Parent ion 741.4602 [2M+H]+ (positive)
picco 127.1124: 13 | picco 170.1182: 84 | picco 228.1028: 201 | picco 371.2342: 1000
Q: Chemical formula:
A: C22H30N2O3
Q: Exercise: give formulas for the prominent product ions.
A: 371.2342 C22H31N2O3+, 228.1028 C14H14NO2+, 170.1182 C9H16NO2+
Q: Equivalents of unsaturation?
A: 9
Q: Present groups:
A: amide, alcohol, methoxy, benzene ring, indole, pyrrolidine
Q: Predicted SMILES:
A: c1cc(OC)cc2c(C(=O)N3CCC(CO)(CCC)C3)c(C)n(C3CC3)c12
Q: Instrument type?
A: Bruker timsTOF Pro 2
Q: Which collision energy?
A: stepped 20/40/60 eV
Q: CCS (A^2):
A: 267.5
